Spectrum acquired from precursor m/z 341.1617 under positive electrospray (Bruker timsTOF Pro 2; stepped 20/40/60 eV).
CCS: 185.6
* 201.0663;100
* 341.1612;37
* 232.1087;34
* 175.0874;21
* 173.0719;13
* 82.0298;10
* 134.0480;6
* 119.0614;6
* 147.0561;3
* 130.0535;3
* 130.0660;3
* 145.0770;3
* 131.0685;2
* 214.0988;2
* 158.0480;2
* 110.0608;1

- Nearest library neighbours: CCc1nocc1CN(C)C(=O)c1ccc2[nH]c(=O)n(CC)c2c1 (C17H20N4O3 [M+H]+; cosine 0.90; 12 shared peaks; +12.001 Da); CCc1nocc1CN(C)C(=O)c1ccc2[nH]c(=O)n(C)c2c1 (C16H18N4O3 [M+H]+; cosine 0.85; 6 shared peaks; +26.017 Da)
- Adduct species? [M+H]+
- Identify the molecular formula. C18H20N4O3
- Give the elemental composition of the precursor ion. C18H21N4O3+
- Title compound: 3-cyclopropyl-N-[(3-ethyl-1,2-oxazol-4-yl)methyl]-N-methyl-2-oxo-2,3-dihydro-1H-1,3-benzodiazole-5-carboxamide
- Give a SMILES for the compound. CCc1nocc1CN(C)C(=O)c1ccc2[nH]c(=O)n(C3CC3)c2c1
